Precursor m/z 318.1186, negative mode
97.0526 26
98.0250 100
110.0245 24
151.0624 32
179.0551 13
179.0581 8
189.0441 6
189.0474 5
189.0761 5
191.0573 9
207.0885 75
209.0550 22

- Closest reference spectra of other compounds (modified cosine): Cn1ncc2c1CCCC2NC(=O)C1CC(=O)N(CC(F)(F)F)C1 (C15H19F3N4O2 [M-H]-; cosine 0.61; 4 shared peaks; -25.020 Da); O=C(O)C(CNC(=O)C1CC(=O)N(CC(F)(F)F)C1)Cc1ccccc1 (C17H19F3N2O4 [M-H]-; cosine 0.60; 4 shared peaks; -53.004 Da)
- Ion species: [M-H]-
- Formula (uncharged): C12H16F3N5O2
- Groups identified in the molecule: amide; lactam; trifluoromethyl
- Structure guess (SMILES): CCn1cnnc1CNC(=O)C1CC(=O)N(CC(F)(F)F)C1
- MS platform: Bruker timsTOF Pro 2
- Energy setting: 40 eV
- Collision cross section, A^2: 169.8
